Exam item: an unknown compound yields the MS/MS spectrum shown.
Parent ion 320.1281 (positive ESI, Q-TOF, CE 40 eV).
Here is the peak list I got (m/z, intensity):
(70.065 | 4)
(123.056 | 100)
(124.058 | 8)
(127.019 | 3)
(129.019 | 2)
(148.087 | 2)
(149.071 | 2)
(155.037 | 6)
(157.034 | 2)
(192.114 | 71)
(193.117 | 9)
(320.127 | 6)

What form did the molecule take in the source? [M+H]+
Chemical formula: C15H18ClN5O
Which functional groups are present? amide, aniline nitrogen, pyridine, piperazine, pyrazole, aryl chloride
Connectivity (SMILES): Cc1cc(C(=O)N2CCN(c3ccncc3Cl)CC2)n(C)n1
